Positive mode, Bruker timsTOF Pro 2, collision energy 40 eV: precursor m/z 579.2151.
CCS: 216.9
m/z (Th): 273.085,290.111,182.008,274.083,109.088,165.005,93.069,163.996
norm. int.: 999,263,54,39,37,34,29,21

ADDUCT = [2M+H]+
NEUTRAL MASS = 289.1038
FORMULA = C12H14F3N3O2
SMILES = NC1CN(C(=O)c2coc(C(F)(F)F)n2)CC12CCC2
